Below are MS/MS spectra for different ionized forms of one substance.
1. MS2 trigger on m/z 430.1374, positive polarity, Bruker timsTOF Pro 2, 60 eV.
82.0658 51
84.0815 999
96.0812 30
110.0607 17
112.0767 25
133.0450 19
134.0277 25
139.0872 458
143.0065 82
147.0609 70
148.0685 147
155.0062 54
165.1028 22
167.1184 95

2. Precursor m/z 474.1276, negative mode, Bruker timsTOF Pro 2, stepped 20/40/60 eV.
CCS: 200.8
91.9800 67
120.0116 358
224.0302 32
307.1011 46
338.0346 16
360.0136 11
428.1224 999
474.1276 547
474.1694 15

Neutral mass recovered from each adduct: 429.1301 from 430.1374 as [M+H]+; 429.1294 from 474.1276 as [M+HCOO]-.
Formula: C19H25ClFN3O3S
Fragments: from the [M+H]+ precursor, 167.1184 C9H15N2O+, 148.0685 C10H9F+, 147.0609 C10H8F+, 143.0065 C7H5ClF+, 84.0815 C5H10N+
Smiles: O=C(NCC1(c2ccc(F)cc2Cl)CC1)N1CCCC(N2CCCS2(=O)=O)C1
